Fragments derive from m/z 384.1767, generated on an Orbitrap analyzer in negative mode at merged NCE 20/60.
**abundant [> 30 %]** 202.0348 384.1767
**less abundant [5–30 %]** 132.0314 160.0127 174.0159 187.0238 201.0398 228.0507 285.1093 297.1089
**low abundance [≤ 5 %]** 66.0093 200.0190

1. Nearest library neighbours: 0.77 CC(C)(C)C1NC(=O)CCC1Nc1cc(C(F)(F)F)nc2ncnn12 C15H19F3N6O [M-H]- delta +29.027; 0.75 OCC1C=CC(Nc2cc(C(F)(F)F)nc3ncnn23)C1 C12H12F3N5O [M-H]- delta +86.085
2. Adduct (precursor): [M-H]-
3. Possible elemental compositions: C19H32NO3PS (-0.2 ppm), C16H22F3N7O (+0.5 ppm), C14H27N9S2 (+2.3 ppm); 33 CHNOPSFCl formulas within 5 ppm
4. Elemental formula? C16H22F3N7O
5. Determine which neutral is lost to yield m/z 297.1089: C4H9NO
6. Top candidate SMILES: CCCNC(=O)CN1CCC(Nc2cc(C(F)(F)F)nc3ncnn23)CC1
